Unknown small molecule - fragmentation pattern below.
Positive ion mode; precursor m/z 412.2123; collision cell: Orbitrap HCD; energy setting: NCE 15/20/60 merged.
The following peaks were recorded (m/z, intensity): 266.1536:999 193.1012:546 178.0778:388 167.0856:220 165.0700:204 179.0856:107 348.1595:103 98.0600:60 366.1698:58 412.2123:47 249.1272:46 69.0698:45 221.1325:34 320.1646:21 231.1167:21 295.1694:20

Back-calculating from [M+H]+, 412.2123 - 1.0073 yields a neutral mass of 411.2050 Da.
Only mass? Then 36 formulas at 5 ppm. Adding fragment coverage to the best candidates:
C24H29NO5 +1.1 ppm, 96%
C25H25N5O -2.2 ppm, 93%
C22H26FN5O2 -4.9 ppm, 94%
C22H26FN5O2 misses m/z 366.1698; C24H29NO5 gets it as C22H24NO4+.
Record: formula C24H29NO5; mass accuracy +1.1 ppm; RDBE 11; chosen by fragment support.
Proposed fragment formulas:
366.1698 C22H24NO4+, loss of ethanol (C2H6O)
348.1595 C22H22NO3+, loss of C2H8O2
266.1536 C18H20NO+, loss of C6H10O4
193.1012 C15H13+, loss of C9H17NO5
179.0856 C14H11+, loss of C10H19NO5
178.0778 C14H10+, loss of C10H20NO5
167.0856 C13H11+, loss of C11H19NO5
165.0700 C13H9+, loss of C11H21NO5
98.0600 C5H8NO+, loss of C19H22O4
Interpreted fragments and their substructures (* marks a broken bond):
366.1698 *C(=O)C(C)CC(Cc1ccc(-c2ccccc2)cc1)NC(=O)CCC(=O)O
348.1595 *C(=O)CCC(=O)NC(Cc1ccc(-c2ccccc2)cc1)CC(C)C(*)=O
193.1012 *CC(*)Cc1ccc(-c2ccccc2)cc1
179.0856 *C(*)Cc1ccc(-c2ccccc2)cc1
Assigned: Sacubitril / C24H29NO5 / CCOC(=O)C(C)CC(Cc1ccc(-c2ccccc2)cc1)NC(=O)CCC(=O)O
Class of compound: Biphenyls and derivatives
